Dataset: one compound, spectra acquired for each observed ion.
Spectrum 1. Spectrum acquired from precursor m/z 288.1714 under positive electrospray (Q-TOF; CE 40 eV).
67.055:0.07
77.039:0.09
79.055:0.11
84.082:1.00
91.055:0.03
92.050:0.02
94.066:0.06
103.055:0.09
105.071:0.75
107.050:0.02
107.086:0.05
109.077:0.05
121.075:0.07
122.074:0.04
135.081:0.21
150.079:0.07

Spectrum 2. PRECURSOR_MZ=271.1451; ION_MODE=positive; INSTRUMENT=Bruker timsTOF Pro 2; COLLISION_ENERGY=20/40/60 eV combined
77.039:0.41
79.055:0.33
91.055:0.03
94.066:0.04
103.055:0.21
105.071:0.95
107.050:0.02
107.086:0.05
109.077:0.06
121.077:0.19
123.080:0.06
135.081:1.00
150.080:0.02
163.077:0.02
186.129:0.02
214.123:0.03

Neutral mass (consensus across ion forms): 287.1641 from 288.1714 as [M+H]+, 287.1644 from 271.1451 as [M+H-NH3]+
Q: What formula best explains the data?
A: C16H21N3O2
Q: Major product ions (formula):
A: from the [M+H-NH3]+ precursor, 135.081 C9H11O+, 105.071 C8H9+, 103.055 C8H7+, 79.055 C6H7+, 77.039 C6H5+
Q: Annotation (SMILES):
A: Cc1ccc(C)c(OCc2nc(C3(N)CCCC3)no2)c1
